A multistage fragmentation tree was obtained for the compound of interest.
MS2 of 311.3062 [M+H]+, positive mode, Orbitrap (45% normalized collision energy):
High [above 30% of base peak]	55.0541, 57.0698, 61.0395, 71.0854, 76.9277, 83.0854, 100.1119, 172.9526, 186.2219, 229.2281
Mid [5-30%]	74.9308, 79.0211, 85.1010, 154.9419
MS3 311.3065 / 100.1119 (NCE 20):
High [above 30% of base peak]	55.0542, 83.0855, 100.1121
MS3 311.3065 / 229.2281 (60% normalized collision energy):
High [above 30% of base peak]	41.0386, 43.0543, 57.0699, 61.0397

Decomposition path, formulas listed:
C19H39N2O+, minus C13H25NO gives C6H14N+
C19H39N2O+, minus C6H10 gives C13H29N2O+
{"formula": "C19H38N2O", "name": "1-cyclohexyl-3-dodecylurea", "smiles": "C1CCC(NC(=O)NCCCCCCCCCCCC)CC1"}
